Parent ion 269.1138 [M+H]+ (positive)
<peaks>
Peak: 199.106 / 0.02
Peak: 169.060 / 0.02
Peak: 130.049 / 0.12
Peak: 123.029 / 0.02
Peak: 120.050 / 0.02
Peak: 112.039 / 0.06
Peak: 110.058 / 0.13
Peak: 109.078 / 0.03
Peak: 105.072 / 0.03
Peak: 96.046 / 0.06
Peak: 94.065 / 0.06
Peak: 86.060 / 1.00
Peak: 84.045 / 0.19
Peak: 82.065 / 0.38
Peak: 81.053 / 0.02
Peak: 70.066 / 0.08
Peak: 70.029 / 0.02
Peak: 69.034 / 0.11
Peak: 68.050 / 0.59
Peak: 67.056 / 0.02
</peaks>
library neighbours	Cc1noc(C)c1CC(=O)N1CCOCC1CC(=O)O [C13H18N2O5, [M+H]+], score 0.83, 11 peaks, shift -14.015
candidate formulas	C18H14F2 (+0.6 ppm), C12H16N2O5 (+2.2 ppm), C11H21ClO5 (-4.6 ppm), C10H21FN2OS2 (-5.3 ppm), C11H17N4O2P (-8.9 ppm); 23 CHNOPSFCl formulas within 10 ppm
formula	C12H16N2O5
smiles	Cc1noc(C)c1CC(=O)N1CCOCC1C(=O)O
instrument	Bruker timsTOF Pro 2
collision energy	60 eV
ccs	159.8
